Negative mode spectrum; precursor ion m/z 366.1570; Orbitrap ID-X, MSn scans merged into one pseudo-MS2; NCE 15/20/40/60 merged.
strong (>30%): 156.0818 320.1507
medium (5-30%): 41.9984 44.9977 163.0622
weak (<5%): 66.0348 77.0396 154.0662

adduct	[M+HCOO]-
neutral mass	321.1590
candidate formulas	C10H20F5N5O (0.0 ppm), C18H19N5O (-0.5 ppm), C13H19F4N5 (+3.5 ppm), C17H23NO5 (+3.7 ppm); 13 CHNOPSFCl formulas within 5 ppm
formula	C18H19N5O
groups	amide, benzene ring, pyrimidine
smiles	O=C(NCCNc1ncccn1)C(c1ccccc1)n1cccc1
